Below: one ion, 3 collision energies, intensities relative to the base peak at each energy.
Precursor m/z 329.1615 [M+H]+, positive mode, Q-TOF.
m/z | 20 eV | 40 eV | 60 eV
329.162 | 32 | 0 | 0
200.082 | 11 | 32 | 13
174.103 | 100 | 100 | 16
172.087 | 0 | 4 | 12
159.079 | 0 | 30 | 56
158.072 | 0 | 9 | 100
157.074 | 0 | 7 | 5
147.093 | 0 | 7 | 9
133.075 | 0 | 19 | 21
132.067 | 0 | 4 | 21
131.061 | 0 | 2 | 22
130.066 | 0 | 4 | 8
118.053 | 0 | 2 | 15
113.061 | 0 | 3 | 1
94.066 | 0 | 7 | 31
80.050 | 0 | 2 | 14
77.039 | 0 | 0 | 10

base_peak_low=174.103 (C10H12N3+); base_peak_high=158.072 (C9H8N3+)
Fragments	200.082 C11H10N3O+; 174.103 C10H12N3+; 172.087 C10H10N3+; 158.072 C9H8N3+; 131.061 C8H7N2+; 118.053 C7H6N2+; 94.066 C6H8N+; 80.050 C5H6N+
Formula	C17H20N4O3
Smiles	COC(=O)C1CC(NC(=O)c2cc(C)n(-c3cnccn3)c2C)C1
